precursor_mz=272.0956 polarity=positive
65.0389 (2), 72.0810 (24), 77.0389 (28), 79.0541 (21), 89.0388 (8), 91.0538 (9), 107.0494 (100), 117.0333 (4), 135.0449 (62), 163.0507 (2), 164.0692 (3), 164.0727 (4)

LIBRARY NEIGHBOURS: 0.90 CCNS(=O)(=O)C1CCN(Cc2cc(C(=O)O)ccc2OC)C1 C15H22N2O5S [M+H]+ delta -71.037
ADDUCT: [M+H]+
NEUTRAL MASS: 271.0878
CANDIDATE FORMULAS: C12H15ClFN3O (-1.6 ppm), C12H17NO4S (+1.8 ppm), C8H16F2N3O3P (-5.2 ppm), C13H18FNS2 (+6.8 ppm), C12H18ClN3S (-9.9 ppm); 23 CHNOPSFCl formulas within 10 ppm
FORMULA: C12H17NO4S
SMILES: c1(C)ccc(C(=O)O)cc1S(=O)(=O)N(CC)CC
INSTRUMENT: Bruker timsTOF Pro 2
COLLISION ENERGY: 40 eV
CCS: 155.6
